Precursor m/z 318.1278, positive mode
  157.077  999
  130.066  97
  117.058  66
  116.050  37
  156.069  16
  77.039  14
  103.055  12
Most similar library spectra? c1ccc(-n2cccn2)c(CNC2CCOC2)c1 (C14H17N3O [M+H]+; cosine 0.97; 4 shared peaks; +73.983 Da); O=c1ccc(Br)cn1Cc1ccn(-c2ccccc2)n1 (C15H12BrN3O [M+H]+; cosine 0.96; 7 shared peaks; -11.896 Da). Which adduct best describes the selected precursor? [M+H]+. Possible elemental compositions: C24H15N (+0.2 ppm), C16H19N3O2S (+2.3 ppm), C12H19N3O7 (-5.6 ppm), C13H23N3O2S2 (-8.3 ppm); 50 CHNOPSFCl formulas within 10 ppm. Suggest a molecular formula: C16H19N3O2S. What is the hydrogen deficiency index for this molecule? 9. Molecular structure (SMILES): O=C(CSCc1ccn(-c2ccccc2)n1)N1CCOCC1. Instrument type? Bruker timsTOF Pro 2. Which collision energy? 40 eV. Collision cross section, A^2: 172.4.
